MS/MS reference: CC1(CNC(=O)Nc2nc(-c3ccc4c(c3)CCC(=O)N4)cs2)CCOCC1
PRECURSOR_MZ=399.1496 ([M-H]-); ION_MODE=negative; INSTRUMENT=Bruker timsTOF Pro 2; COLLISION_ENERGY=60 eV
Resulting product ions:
strong (>30%): 171.056 184.063 189.013 190.033 217.045 [C11H9N2OS-]
medium (5-30%): 155.061 156.069 173.071 183.056 216.039
weak (<5%): 169.040 216.036 [C11H8N2OS-]
CCS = 210.2
